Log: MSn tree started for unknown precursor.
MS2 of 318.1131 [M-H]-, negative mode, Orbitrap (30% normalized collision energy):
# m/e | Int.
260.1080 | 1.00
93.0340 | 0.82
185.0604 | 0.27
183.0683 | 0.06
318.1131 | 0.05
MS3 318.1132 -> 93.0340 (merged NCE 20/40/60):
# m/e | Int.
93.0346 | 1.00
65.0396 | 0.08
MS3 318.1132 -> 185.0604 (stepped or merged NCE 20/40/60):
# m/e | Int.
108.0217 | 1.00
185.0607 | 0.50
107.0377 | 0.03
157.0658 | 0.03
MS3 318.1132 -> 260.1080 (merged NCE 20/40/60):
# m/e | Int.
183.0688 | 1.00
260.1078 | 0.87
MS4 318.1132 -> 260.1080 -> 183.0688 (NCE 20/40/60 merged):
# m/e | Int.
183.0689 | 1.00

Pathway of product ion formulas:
C20H16NO3- -(C14H11NO2)-> C6H5O-
C20H16NO3- -(C2H2O2)-> C18H14NO- -(C6H5)-> C12H9NO-
Formula: C20H17NO3
Smiles: O=C(COc1ccccc1)Nc1ccc(Oc2ccccc2)cc1
